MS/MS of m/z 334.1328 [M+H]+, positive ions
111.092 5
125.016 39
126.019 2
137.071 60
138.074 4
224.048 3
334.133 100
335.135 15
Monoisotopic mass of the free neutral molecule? 333.1244
Candidate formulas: C14H21ClFN3O3 (-0.1 ppm), C13H13F2N9 (-2.0 ppm), C17H20ClN3O2 (+3.4 ppm), C10H17ClFN9O (+8.0 ppm); 55 CHNOPSFCl formulas within 10 ppm
Top-ranked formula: C17H20ClN3O2
What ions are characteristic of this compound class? 125.016 = chlorobenzyl
SMILES: Cc1nn(C)c(C)c1C(=O)N1CCC(O)C1c1ccc(Cl)cc1
Instrument: Bruker timsTOF Pro 2
Energy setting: stepped 20/40/60 eV
